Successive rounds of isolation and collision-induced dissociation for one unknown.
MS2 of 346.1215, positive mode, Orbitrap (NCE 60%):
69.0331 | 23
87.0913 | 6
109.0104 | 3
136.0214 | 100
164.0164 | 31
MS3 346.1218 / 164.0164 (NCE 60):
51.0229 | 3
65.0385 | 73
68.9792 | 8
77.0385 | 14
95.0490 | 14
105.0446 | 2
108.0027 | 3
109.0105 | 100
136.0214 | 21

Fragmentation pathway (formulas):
C17H20N3O3S+, minus C9H14N2O2 gives C8H6NOS+
{"adduct": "[M+H]+", "formula": "C17H19N3O3S", "smiles": "O=C(Cn1c(=O)sc2ccccc21)N1CCN(C(=O)C2CC2)CC1"}
